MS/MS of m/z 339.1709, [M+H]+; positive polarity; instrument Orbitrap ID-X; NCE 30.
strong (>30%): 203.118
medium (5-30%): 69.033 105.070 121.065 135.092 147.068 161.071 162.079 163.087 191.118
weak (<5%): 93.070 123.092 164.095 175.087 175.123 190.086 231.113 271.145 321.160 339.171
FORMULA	C20H22N2O3
SMILES	Cc1ccc(NC(=O)COc2ccccc2C)cc1NC(=O)C1CC1
